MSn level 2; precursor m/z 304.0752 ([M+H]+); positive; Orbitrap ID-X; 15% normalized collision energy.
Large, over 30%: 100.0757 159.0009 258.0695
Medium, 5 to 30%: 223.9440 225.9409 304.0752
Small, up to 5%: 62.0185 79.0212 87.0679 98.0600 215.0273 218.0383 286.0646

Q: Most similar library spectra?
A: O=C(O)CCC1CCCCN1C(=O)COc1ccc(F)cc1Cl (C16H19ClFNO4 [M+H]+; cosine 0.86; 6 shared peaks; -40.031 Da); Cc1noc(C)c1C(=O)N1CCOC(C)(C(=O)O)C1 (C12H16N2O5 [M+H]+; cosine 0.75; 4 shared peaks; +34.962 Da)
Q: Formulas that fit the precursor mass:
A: C14H13N3O3S (+0.5 ppm), C13H15ClFNO4 (+1.8 ppm), C9H16F3N3OS2 (-2.5 ppm), C8H19Cl2N5OS (-2.7 ppm), C11H14FN3O4S (-3.2 ppm); 29 CHNOPSFCl formulas within 5 ppm
Q: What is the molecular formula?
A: C13H15ClFNO4
Q: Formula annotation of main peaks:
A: 258.0695 C12H14ClFNO2+, 215.0273 C10H9ClFO2+, 159.0009 C7H5ClFO+, 100.0757 C5H10NO+
Q: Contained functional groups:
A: carboxylic acid; amide; benzene ring; aryl fluoride; aryl chloride
Q: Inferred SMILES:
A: CN(CCCC(=O)O)C(=O)COc1ccc(F)cc1Cl
